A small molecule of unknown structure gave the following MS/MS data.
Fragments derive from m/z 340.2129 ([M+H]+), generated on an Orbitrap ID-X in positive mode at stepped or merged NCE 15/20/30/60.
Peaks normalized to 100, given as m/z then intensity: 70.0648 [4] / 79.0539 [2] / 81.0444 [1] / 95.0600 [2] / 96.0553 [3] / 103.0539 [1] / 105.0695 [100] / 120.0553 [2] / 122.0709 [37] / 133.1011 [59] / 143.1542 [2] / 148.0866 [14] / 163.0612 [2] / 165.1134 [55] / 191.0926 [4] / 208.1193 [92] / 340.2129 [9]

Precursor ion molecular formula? C19H26N5O+. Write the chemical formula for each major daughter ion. 208.1193 C9H14N5O+; 133.1011 C10H13+; 105.0695 C8H9+. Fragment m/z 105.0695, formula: C8H9+. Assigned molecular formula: C19H25N5O. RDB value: 10. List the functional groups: aniline nitrogen, urea, benzene ring, piperazine. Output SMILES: CCC(NC(=O)N1CCN(c2cccnn2)CC1)c1ccc(C)cc1.
